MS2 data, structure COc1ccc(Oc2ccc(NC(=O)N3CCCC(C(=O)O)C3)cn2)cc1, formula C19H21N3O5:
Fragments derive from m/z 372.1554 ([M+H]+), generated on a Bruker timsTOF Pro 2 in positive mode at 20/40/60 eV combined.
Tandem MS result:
S [30-100%]	372.1567, 243.0776
M [5-30%]	211.0509, 130.0869, 108.0575
W [0-5%]	228.0535, 200.0593, 199.0507, 119.0245, 78.0471, 77.0393
